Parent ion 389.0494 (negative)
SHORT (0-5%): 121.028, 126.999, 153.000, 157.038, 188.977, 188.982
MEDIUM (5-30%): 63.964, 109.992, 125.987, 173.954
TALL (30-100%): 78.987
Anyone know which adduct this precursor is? [M-H]-. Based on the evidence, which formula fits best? C17H15ClN4O3S. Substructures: amide; sulfone; benzene ring; aryl chloride. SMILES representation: Cn1cnc(-c2cccc(NC(=O)c3ccc(Cl)c(S(C)(=O)=O)c3)c2)n1. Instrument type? Bruker timsTOF Pro 2. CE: 60 eV. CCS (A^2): 199.0.
